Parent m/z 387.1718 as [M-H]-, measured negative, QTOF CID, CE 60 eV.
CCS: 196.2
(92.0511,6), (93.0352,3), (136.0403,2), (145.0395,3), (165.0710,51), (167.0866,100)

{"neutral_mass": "388.1787", "candidate_formulas": "C24H24N2O3 (+1.0 ppm), C15H33ClN2O5S (-2.0 ppm), C14H30F2N4O2S2 (+3.2 ppm), C9H22F6N8O2 (+5.4 ppm); 96 CHNOPSFCl formulas within 10 ppm", "formula": "C24H24N2O3", "fragments": "167.0866 C13H11-, 165.0710 C13H9-, 92.0511 C6H6N-", "smiles": "CC(NC(=O)c1ccccc1OCC(N)=O)C(c1ccccc1)c1ccccc1"}
